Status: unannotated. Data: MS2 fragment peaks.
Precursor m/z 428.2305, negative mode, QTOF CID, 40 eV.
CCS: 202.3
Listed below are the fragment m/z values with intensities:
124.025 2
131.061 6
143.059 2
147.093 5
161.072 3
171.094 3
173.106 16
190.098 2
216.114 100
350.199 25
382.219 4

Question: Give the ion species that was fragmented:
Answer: [M+HCOO]-
Question: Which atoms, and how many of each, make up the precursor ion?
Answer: C22H30N5O4-
Question: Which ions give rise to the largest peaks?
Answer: 350.199 C20H24N5O-; 216.114 C12H14N3O-; 161.072 C9H9N2O-; 147.093 C9H11N2-; 131.061 C8H7N2-
Question: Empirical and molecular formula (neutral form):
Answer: C21H29N5O2
Question: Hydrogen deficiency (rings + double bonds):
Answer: 10
Question: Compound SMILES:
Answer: COCCn1nccc1C12CCC(C1)C2C(=O)NCc1cnn2c1CCCC2
